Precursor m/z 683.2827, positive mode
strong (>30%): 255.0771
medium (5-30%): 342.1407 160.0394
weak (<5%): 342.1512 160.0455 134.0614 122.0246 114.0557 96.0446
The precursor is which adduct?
[2M+H]+
Anyone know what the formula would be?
C18H19N3O4
Main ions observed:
255.0771 C14H11N2O3+; 160.0394 C9H6NO2+; 122.0246 C6H4NO2+
Contained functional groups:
amide, benzene ring, pyridine, morpholine
Give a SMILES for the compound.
Cc1c(NC(=O)c2ccc(O)nc2)cccc1C(=O)N1CCOCC1
Proposed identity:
6-hydroxy-N-[2-methyl-3-(morpholine-4-carbonyl)phenyl]pyridine-3-carboxamide
Instrument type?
Bruker timsTOF Pro 2
Collision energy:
60 eV
Collision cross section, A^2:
262.8
